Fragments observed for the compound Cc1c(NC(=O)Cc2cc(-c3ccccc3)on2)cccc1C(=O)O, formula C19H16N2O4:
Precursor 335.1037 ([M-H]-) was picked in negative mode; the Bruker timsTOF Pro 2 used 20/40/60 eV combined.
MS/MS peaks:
>30%: 335.1043, 158.0617, 291.1139, 176.0358, 144.0458
5-30%: 157.0532, 201.0668, 103.0555, 102.0350, 247.1241, 130.0426, 132.0456
